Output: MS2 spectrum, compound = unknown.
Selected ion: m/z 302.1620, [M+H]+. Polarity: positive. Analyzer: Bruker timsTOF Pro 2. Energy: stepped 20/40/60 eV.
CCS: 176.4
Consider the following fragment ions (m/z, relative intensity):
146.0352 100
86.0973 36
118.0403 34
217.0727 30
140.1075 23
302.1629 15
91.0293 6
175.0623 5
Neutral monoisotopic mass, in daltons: 301.1539. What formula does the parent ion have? C15H20N5O2+. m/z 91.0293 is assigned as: C5H3N2+. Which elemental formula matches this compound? C15H19N5O2. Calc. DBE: 9. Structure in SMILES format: O=C(NCCC(=O)N1CCCCC1)c1cnc2[nH]ncc2c1. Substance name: N-[3-oxo-3-(piperidin-1-yl)propyl]-1H-pyrazolo[3,4-b]pyridine-5-carboxamide.
